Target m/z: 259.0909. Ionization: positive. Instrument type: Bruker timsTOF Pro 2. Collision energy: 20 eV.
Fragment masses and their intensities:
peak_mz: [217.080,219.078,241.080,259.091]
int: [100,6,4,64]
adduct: [M+H]+
neutral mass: 258.0827
candidate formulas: C11H15FN2O2S (-0.8 ppm), C14H14N2OS (+3.6 ppm), C13H16ClFO2 (+5.2 ppm); 27 CHNOPSFCl formulas within 10 ppm
formula: C14H14N2OS
fragments: 241.080 C14H13N2S+, 217.080 C12H13N2S+
groups: amide, benzene ring, thiazole
smiles: CC(=O)Nc1nc(-c2ccc3c(c2)CCC3)cs1
